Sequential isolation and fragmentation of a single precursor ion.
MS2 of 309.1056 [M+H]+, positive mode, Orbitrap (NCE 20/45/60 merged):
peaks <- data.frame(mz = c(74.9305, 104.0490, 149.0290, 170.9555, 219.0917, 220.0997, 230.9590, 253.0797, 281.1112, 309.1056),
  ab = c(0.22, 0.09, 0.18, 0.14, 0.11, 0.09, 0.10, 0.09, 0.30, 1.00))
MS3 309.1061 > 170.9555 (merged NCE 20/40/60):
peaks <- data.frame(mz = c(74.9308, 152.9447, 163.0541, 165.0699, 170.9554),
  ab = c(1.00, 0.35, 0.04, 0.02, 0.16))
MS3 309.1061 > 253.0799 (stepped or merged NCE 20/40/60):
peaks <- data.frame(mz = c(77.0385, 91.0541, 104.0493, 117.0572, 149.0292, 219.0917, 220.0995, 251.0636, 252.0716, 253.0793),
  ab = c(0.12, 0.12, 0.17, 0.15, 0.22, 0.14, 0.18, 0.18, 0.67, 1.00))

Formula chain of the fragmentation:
C18H17N2OS+ -(C3H4O)-> C15H13N2S+
Question: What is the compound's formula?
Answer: C18H16N2OS
Question: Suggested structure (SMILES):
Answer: CCSc1ccc(-c2nn(-c3ccccc3)cc2C=O)cc1
